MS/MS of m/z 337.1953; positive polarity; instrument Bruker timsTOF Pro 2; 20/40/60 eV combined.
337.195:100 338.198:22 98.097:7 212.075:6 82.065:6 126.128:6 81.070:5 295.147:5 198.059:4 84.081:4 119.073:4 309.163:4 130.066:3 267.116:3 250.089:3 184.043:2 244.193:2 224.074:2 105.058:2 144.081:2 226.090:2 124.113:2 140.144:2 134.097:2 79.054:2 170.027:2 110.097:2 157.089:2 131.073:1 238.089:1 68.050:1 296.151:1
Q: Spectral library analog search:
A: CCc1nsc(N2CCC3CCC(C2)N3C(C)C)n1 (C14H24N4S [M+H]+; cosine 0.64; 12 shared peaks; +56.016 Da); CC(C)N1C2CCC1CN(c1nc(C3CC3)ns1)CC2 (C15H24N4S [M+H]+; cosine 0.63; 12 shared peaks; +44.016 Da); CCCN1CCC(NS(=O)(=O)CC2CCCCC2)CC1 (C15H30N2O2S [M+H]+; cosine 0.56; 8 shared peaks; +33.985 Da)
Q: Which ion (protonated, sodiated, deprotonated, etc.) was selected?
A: [M+H]+
Q: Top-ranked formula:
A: C18H28N2O2S
Q: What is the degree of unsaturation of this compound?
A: 6
Q: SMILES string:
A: CCS(=O)(=O)c1ccc(N2CCC3CCC(C2)N3C(C)C)cc1
